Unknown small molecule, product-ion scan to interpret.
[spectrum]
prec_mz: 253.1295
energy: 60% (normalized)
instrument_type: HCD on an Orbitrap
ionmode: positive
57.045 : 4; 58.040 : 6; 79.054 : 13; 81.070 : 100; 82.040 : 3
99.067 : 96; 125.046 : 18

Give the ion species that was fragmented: [M+H]+. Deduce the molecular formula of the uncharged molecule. C11H16N4O3. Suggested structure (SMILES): Cc1nc(NC(=O)C2CCCC(C(=O)O)C2)n[nH]1.
